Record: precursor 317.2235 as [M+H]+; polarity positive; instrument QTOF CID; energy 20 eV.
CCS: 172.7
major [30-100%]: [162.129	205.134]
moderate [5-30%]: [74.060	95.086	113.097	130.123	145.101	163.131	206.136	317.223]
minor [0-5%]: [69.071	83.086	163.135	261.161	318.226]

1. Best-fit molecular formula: C19H28N2O2
2. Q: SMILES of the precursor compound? c1ccc(C2(CNC(=O)NC3CCOC(C)(C)C3)CC2)c(C)c1
3. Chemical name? 1-(2,2-dimethyloxan-4-yl)-3-{[1-(2-methylphenyl)cyclopropyl]methyl}urea
